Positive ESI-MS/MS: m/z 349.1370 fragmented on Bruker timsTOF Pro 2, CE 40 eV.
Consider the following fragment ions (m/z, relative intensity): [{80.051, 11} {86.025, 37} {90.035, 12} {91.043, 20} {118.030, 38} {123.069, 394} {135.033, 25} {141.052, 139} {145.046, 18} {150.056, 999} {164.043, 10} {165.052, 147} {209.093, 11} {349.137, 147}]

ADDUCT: [M+H]+
NEUTRAL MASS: 348.1285
PRECURSOR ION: C18H19F2N2O3+
FRAGMENTS: 165.052 C10H7F2+; 141.052 C8H7F2+; 86.025 C3H4NO2+
FORMULA: C18H18F2N2O3
RDBE: 10
GROUPS: amide; alcohol; methoxy; benzene ring; pyridine; pyrrolidine; aryl fluoride
SMILES: COc1ccc(CC(=O)N2CC(O)CC2c2ccc(F)c(F)c2)nc1
